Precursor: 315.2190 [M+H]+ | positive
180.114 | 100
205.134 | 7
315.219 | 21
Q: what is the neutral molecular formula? C18H26N4O
Fragment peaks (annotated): 205.134 C12H17N2O+; 180.114 C9H14N3O+
Please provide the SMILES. CCN(CCNC(=O)N1CCC(C#N)CC1)c1ccccc1C
Which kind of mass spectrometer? Bruker timsTOF Pro 2
CE: 20 eV
CCS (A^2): 176.1
